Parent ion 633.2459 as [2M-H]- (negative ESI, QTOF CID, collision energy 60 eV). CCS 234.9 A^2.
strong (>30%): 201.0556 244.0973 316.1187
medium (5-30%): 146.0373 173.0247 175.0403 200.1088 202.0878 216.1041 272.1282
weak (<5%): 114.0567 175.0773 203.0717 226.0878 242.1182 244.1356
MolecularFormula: C17H19NO5
What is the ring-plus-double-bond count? 9
Q: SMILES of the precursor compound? O=C(O)C1CCCN1C(=O)C1CC1c1ccc2c(c1)OCCO2
